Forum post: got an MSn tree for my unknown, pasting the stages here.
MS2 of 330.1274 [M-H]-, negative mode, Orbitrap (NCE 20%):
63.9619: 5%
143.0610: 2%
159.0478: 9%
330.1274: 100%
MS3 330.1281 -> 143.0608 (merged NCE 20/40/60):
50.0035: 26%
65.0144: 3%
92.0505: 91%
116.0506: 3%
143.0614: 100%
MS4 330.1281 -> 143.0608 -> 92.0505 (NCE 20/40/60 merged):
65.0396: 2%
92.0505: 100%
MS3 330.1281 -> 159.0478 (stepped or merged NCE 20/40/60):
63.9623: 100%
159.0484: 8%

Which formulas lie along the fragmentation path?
C17H20N3O2S- -(C8H13NO2S)-> C9H7N2- -(C3HN)-> C6H6N-
C17H20N3O2S- -(C10H9N3)-> C7H11O2S-
Which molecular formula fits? C17H21N3O2S. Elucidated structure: O=S(=O)(CC1CC2(CC2)C1)NCc1ccccc1-n1ccnc1.
